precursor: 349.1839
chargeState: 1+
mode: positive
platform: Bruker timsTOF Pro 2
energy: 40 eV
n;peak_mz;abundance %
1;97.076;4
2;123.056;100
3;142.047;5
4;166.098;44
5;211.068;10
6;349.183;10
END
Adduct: [M+H]+
Neutral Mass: 348.1762
Precursor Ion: C18H23F2N4O+
Fragments: 211.068 C10H9F2N2O+; 166.098 C8H12N3O+; 123.056 C6H7N2O+
Formula: C18H22F2N4O
Rdbe: 9
Groups: amide; aniline nitrogen; benzene ring; pyrazole; aryl fluoride
Name: 1-(2,4-difluorophenyl)-4-(1,3-dimethyl-1H-pyrazole-5-carbonyl)-5-methyl-1,4-diazepane
Smiles: Cc1cc(C(=O)N2CCN(c3ccc(F)cc3F)CCC2C)n(C)n1
